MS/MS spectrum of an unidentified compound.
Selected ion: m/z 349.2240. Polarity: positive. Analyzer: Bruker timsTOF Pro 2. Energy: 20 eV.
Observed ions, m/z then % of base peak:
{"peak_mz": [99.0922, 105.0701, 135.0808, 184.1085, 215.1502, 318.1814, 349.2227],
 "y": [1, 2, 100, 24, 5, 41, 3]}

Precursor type [M+H]+; M(neutral) = 349.2240 - 1.0073 = 348.2167 Da.
Mass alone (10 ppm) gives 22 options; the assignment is C18H28N4O3, error +1.7 ppm, RDBE 7.
How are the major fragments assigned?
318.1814 C17H24N3O3+, loss of methylamine (CH5N)
215.1502 C9H19N4O2+, loss of C9H10O
184.1085 C8H14N3O2+, loss of C10H15NO
135.0808 C9H11O+, loss of C9H18N4O2
Putative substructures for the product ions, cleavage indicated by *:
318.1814 *C(=O)NC(=O)CCN1CCN(C(C)c2ccccc2OC)CC1
215.1502 *N1CCN(CCC(=O)NC(=O)NC)CC1
135.0808 *C(C)c1ccccc1OC
Correct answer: O=C(NC)NC(=O)CCN1CCN(C(C)c2ccccc2OC)CC1 with formula C18H28N4O3
